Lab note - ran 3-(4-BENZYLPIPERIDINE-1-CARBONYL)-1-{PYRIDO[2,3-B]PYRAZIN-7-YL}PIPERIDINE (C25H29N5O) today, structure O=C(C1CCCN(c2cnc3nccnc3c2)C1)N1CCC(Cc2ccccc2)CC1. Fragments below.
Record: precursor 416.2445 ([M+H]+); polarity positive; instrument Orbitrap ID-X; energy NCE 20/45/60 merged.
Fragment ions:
abundant [over 30%]: 416.2444 [C25H30N5O+] 213.1135 [C12H13N4+]. less abundant [5 to 30%]: 241.1084 [C13H13N4O+] 215.1292 [C12H15N4+] 185.0819 [C10H9N4+] 176.1432 [C12H18N+] 117.0695 [C9H9+] 91.0538 [C7H7+]. low abundance [up to 5%]: 202.1225 [C13H16NO+] 173.0820 [C9H9N4+] 159.0662 [C8H7N4+] 146.0710.
